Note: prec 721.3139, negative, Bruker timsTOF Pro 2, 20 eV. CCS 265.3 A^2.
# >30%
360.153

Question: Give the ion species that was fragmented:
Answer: [2M-H]-
Question: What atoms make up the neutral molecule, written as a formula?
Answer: C19H21F2N3O2
Question: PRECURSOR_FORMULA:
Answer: C38H41F4N6O4-
